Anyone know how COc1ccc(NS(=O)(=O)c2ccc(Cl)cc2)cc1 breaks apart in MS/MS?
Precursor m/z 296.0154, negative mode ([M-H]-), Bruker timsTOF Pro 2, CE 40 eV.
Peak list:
HIGH (>30%): 111.001,174.963 | MID (5-30%): 126.996
Ion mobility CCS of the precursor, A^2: 165.3
